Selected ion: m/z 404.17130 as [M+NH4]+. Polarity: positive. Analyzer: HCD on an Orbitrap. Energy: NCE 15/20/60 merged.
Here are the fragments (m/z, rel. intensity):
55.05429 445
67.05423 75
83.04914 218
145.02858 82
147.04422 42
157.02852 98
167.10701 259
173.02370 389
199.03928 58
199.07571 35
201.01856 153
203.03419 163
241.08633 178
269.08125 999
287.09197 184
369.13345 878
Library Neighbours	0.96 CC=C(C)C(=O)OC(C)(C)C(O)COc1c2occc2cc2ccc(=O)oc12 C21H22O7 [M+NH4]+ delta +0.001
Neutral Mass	386.1366
Candidate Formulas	C14H20ClFN8O2 (-1.8 ppm), C21H22O7 (+2.4 ppm), C11H20F2N6O7 (+3.4 ppm), C22H21ClF2N2 (+3.5 ppm), C17H27ClF3O2P (-3.8 ppm); 62 CHNOPSFCl formulas within 5 ppm
Formula	C21H22O7
Rdbe	11
Class	Phenylpropanoids and polyketides > Coumarins and derivatives > Furanocoumarins
Smiles	OC(C)(C)C(COc1c2occc2cc2ccc(=O)oc12)OC(=O)C(C)=CC
Name	Tomasin
